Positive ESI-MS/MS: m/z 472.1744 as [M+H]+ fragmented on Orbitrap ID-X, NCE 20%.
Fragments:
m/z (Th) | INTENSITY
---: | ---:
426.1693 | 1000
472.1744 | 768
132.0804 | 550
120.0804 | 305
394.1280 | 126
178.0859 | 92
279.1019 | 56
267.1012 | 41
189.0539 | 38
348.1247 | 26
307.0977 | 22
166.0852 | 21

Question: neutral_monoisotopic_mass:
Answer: 471.1682
Question: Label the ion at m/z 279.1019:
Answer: C18H15O3+
Question: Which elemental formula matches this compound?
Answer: C28H25NO6
Question: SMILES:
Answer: c1cccc(Cc2c(C)c3ccc(OCC(=O)NC(Cc4ccccc4)C(=O)O)cc3oc2=O)c1
